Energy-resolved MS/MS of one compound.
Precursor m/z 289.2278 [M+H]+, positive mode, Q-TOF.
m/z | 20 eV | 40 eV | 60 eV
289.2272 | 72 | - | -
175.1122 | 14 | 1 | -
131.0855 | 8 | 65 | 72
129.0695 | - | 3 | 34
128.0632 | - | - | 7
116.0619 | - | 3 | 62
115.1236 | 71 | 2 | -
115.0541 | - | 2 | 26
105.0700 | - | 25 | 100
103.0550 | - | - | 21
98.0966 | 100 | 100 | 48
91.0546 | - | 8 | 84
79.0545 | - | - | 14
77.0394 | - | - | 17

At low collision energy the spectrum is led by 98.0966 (C6H12N+); at high energy, 105.0700 (C8H9+) takes over.
What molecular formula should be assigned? C18H28N2O
Resolved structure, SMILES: Cc1ccc(CCCCC(=O)N2CCC(N)CC2C)cc1
